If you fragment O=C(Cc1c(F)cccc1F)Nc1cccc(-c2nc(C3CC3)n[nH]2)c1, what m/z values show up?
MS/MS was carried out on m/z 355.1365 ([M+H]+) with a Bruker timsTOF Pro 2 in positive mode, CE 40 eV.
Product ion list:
Product m/z	int	assignment
201.114	100
355.138	39	C19H17F2N4O+
127.036	25	C7H5F2+
200.106	15
119.061	6
134.072	4
CCS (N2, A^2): 190.3
